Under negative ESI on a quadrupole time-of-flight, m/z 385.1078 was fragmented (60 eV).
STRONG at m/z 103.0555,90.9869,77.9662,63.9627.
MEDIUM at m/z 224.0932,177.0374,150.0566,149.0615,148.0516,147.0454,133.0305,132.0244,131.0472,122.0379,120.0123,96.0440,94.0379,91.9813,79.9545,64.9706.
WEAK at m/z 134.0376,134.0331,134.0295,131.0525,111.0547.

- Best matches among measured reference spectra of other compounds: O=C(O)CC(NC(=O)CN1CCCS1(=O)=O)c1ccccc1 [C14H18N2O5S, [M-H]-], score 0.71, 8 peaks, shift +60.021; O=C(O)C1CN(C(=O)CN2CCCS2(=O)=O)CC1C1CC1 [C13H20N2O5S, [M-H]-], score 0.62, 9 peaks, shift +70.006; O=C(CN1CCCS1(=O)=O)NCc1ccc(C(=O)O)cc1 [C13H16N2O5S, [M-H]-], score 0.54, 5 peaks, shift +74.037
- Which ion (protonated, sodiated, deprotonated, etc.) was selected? [M-H]-
- Which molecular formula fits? C16H22N2O7S
- In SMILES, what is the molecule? COc1ccc(C(CC(=O)O)NC(=O)CN2CCCS2(=O)=O)cc1OC
- Annotated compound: 3-(3,4-dimethoxyphenyl)-3-[2-(1,1-dioxo-1lambda6,2-thiazolidin-2-yl)acetamido]propanoic acid
